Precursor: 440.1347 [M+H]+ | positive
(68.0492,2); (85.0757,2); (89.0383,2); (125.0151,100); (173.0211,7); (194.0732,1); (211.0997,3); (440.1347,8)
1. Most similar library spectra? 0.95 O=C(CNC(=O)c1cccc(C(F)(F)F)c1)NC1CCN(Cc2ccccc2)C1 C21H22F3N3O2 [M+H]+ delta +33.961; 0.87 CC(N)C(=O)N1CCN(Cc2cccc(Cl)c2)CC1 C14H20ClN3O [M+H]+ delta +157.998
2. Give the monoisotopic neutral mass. 439.1274
3. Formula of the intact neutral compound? C21H21ClF3N3O2
4. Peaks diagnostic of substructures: 125.0151 = chlorobenzyl
5. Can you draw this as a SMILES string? O=C(CNC(=O)c1cccc(C(F)(F)F)c1)NC1CCN(Cc2ccc(Cl)cc2)C1
6. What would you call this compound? CCR2 antagonist 4
7. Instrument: Orbitrap ID-X
8. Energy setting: merged NCE 20/45/60
